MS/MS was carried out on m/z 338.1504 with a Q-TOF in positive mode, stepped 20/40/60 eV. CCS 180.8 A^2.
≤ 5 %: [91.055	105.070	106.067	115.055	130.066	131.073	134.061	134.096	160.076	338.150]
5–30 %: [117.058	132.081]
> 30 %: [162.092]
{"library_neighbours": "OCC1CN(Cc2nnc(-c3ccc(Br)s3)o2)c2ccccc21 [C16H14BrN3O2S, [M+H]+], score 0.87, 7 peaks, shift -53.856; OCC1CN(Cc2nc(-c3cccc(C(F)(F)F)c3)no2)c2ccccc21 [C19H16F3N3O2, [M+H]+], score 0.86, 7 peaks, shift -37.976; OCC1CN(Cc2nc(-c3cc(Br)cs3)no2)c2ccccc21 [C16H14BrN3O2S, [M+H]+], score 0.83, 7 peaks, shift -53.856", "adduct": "[M+H]+", "formula": "C19H19N3O3", "precursor_ion": "C19H20N3O3+", "fragments": "162.092 C10H12NO+, 132.081 C9H10N+, 117.058 C8H7N+", "diagnostic_ions": "91.055 = benzyl/tropylium", "smiles": "c1ccc2c(c1)NC(=O)CN2C(=O)C(C)Nc1ccc2c(c1)COC2", "name": "4-{2-[(1,3-dihydro-2-benzofuran-5-yl)amino]propanoyl}-1,2,3,4-tetrahydroquinoxalin-2-one"}
